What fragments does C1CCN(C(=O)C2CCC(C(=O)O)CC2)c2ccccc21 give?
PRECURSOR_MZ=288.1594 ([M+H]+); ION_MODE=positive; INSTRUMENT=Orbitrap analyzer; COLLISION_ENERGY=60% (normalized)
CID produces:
| Peak m/z | Relative intensity | Annotation |
| ---: | ---: | ---: |
| 134.0960 | 17 | C9H12N+ |
| 106.0647 | 76 | C7H8N+ |
| 81.0695 | 100 | C6H9+ |
| 79.0538 | 10 | C6H7+ |
